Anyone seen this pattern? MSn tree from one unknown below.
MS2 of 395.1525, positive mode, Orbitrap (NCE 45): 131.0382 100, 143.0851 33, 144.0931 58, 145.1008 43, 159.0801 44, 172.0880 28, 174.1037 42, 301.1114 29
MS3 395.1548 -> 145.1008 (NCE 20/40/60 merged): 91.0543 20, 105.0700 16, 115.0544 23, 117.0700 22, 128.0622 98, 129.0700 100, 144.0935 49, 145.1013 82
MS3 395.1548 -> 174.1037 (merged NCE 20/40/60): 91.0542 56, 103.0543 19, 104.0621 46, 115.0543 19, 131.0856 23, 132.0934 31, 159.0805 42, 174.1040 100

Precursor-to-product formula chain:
C21H23N4O2S+ -(C10H10N4O2S)-> C11H13+
C21H23N4O2S+ -(C9H9N4OS)-> C12H14O+
Adduct	[M+H]+
Formula	C21H22N4O2S
Smiles	Nn1c(COc2ccccc2)nnc1SCC(=O)c1ccc2c(c1)CCCC2
